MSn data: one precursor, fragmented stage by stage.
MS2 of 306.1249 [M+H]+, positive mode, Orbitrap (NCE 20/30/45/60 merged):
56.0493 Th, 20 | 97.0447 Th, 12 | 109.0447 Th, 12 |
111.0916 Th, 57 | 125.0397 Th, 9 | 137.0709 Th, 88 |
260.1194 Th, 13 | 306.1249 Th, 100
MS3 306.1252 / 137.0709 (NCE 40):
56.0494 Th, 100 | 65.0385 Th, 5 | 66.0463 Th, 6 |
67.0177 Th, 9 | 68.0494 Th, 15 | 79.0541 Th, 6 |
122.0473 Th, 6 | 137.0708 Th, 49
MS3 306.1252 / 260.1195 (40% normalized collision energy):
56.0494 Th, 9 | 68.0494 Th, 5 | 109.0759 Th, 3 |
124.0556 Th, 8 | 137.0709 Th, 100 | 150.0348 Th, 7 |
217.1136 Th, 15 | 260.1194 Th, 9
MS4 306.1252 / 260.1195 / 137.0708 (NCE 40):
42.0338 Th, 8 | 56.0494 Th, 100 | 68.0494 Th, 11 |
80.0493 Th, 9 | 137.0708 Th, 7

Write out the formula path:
C15H17FN3O3+, minus C8H8FNO2 gives C7H9N2O+
C15H17FN3O3+, minus CH2O2 gives C14H15FN3O+, minus C7H6FN gives C7H9N2O+
{"formula": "C15H16FN3O3", "smiles": "Cc1nn(C)c(C)c1C(=O)NC(C(=O)O)c1ccccc1F"}
